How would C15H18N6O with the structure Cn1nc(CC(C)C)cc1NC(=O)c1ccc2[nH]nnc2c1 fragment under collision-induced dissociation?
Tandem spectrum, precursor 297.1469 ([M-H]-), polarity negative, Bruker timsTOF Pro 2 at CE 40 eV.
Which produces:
tall, 30-100%:
90.036	117.034	118.041
medium, 5-30%:
137.096	152.119	239.069	254.093	297.149
